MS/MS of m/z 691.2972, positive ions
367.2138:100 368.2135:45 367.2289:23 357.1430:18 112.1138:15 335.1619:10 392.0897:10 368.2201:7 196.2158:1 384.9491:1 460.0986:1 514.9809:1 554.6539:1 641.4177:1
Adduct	[2M+Na]+
Neutral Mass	334.1529
Formula	C17H22N2O5
Rdbe	8
Groups	carboxylic acid, amide, methoxy, carbamate, benzene ring
Smiles	c1cc(NC(=O)OC)ccc1NC(=O)CC1(C(=O)O)CCCCC1
Instrument	Bruker timsTOF Pro 2
Collision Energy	40 eV
Ccs	248.3
